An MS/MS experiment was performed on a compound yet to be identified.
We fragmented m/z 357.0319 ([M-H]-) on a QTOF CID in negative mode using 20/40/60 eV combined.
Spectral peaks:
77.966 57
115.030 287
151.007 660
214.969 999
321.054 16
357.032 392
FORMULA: C14H15ClN2O5S
SMILES: N#Cc1ccc(S(=O)(=O)NCC2(C(=O)O)CCOCC2)c(Cl)c1
